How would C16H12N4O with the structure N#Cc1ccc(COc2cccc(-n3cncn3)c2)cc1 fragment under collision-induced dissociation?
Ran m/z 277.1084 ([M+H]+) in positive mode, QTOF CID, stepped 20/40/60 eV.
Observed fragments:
# large, > 30 %
161.0591 [C8H7N3O+],277.1091 [C16H13N4O+],79.0417,133.0640
# medium, 5–30 %
106.0529,116.0502 [C8H6N+],92.0261,132.0560 [C7H6N3+]
# small, ≤ 5 %
105.0449
